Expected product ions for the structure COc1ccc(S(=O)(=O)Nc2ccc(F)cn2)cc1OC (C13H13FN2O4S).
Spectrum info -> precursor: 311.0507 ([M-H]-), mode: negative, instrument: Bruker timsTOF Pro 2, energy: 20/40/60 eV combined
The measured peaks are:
strong (>30%): 217.0417 232.0647 311.0505 [C13H12FN2O4S-]
medium (5-30%): 111.0367 [C5H4FN2-] 163.0202 169.0407 197.0351 296.0280 [C12H9FN2O4S-]
weak (<5%): 141.0464 161.0522 162.0356 170.0240 190.0308 211.0525 231.0578
Collision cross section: 168.6
